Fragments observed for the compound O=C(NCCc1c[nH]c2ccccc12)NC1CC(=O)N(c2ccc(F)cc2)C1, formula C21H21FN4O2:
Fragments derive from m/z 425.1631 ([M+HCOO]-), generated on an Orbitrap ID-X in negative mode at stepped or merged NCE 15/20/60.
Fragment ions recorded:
#m/z	Abund	Annotation
379.1566	95	C21H20FN4O2-
202.0977	91	C11H12N3O-
176.0511	81
159.0928	100	C10H11N2-
146.0413	5	C9H5FN-
142.0663	6	C10H8N-
129.0585	3
59.0248	17	CH3N2O-
52.0190	4	C3H2N-
44.9978	13
41.9983	8	CNO-
